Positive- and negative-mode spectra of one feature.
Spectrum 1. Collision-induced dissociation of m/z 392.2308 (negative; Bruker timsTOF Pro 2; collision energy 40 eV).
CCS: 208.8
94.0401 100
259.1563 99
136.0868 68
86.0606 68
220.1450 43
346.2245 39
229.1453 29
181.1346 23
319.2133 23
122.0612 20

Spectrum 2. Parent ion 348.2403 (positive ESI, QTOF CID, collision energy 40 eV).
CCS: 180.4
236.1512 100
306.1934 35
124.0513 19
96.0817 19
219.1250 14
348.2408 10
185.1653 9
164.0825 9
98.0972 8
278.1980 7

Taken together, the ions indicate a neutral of 347.2326 from 392.2308 as [M+HCOO]-, 347.2330 from 348.2403 as [M+H]+.
{"formula": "C18H29N5O2", "fragments": "from the [M+HCOO]- precursor, 259.1563 C14H19N4O-; 220.1450 C12H18N3O-; 136.0868 C7H10N3-; 94.0401 C4H4N3-; 86.0606 C4H8NO-", "smiles": "CC(C)Nc1nnccc1C(=O)N1CCCC(CNC(=O)C(C)C)C1"}
